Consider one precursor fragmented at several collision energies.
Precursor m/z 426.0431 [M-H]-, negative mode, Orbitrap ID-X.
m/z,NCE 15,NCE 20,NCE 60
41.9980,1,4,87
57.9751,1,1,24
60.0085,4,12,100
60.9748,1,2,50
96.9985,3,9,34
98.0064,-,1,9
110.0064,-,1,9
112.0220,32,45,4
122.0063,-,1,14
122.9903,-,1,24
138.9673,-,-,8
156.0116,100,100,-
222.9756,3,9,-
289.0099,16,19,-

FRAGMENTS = 122.9903 C6H3OS-; 122.0063 C6H4NS-; 112.0220 C5H6NS-; 96.9985 C4H3NS-; 60.0085 CH2NO2-; 57.9751 CNS-; 41.9980 CNO-
FORMULA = C16H17N3O7S2
SMILES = COC1(NC(=O)Cc2cccs2)C(=O)N2C(C(=O)O)=C(COC(N)=O)CSC21
NAME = cefoxitin
